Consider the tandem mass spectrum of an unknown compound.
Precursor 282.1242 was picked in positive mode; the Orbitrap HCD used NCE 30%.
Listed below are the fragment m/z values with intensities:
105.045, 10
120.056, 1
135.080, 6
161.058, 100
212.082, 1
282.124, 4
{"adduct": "[M+H]+", "neutral_mass": "281.1164", "precursor_ion": "C16H16N3O2+", "fragments": "161.058 C8H7N3O+, 135.080 C9H11O+", "formula": "C16H15N3O2", "rdbe": "11", "groups": "benzene ring, pyridine", "smiles": "Cc1cc(C)cc(OCc2nc(-c3cccnc3)no2)c1"}
